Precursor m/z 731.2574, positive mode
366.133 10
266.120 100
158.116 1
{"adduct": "[2M+H]+", "neutral_mass": "365.1239", "formula": "C19H18F3NO3", "smiles": "O=C(NCc1cccc(COCC(F)(F)F)c1)C1COc2ccccc21", "instrument": "Bruker timsTOF Pro 2", "collision_energy": "40 eV", "ccs": "253.1"}
